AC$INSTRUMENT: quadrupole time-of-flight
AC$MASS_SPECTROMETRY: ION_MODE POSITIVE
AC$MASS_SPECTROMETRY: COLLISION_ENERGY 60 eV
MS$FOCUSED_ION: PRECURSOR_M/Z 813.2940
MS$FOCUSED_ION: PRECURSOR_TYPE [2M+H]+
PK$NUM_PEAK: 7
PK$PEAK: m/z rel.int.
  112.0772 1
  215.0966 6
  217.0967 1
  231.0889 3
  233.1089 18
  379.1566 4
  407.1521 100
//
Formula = C22H19FN4O3
Smiles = O=C1Cc2cc(NC(=O)C3CCOC3c3cnn(-c4ccccc4F)c3)ccc2N1
